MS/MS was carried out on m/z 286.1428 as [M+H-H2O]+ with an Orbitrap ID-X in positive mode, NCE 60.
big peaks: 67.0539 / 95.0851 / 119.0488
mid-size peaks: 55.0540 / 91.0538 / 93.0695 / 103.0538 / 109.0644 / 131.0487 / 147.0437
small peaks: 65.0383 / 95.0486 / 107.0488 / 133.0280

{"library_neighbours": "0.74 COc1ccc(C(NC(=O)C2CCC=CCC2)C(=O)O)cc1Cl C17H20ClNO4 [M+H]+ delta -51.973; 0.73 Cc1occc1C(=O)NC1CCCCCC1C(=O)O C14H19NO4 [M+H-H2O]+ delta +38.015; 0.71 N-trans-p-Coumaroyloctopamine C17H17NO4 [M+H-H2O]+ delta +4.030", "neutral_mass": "303.1471", "candidate_formulas": "C12H22ClN5O2 (-0.4 ppm), C12H21F4NO3 (+1.1 ppm), C10H18FN7O3 (+1.9 ppm), C17H21NO4 (-3.2 ppm), C9H23ClFN5O3 (-4.1 ppm); 12 CHNOPSFCl formulas within 5 ppm", "formula": "C17H21NO4", "precursor_ion": "C17H20NO3+", "fragments": "119.0488 C8H7O+, 95.0851 C7H11+, 91.0538 C7H7+, 67.0539 C5H7+, 55.0540 C4H7+", "rdbe": "8", "smiles": "O=C1OC(C(=O)NCC2(O)CCCCC2)Cc2ccccc21"}
